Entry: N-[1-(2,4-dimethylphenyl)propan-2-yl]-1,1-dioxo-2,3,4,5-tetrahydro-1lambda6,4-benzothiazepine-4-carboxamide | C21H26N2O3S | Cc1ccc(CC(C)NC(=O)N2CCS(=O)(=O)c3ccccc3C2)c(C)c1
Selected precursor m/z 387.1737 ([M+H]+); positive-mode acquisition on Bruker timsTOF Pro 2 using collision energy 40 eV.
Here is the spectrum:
91.055:5 119.086:17 147.118:6 155.017:4 169.033:11 190.123:3 198.059:100
Ion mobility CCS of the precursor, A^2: 183.2
